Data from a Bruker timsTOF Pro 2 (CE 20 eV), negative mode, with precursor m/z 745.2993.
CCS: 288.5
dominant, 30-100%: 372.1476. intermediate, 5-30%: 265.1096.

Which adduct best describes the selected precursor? [2M-H]-
exact_mass_neutral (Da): 373.1539
Q: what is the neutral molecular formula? C21H19N5O2
Give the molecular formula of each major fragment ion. 372.1476 C21H18N5O2-, 265.1096 C15H13N4O-
RDBE: 15
Structural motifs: amide, benzene ring, pyridine, pyrazole
Resolved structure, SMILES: CCn1ncc2c(C(=O)NCc3ccc(O)nc3)cc(-c3ccccc3)nc21
